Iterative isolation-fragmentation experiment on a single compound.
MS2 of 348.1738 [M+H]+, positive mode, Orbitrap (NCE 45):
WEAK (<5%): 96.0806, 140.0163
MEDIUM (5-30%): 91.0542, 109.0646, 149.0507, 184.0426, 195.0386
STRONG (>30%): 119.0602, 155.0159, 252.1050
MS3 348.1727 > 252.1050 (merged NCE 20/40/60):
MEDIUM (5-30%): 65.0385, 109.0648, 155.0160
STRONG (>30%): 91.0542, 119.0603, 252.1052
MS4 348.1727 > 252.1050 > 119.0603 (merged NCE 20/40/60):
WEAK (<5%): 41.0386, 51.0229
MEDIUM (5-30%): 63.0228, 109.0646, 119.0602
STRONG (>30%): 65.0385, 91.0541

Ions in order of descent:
C18H26N3O2S+ -(C5H8N2)-> C13H18NO2S+
Determine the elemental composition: C18H25N3O2S
Resolved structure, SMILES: C1CC(Cn2ccnc2CC)CCN1S(=O)(=O)c1ccc(C)cc1
